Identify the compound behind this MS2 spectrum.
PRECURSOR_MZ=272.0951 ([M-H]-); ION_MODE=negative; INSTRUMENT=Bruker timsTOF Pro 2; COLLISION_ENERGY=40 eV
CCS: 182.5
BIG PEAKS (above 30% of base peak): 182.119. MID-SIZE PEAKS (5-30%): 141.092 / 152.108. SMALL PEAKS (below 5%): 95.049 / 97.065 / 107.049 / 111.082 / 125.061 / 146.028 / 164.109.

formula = C12H19NO4S
groups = carboxylic acid, amide, thioether
smiles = C1CCC(CC(=O)NC2(C(=O)O)CCSC2)OC1
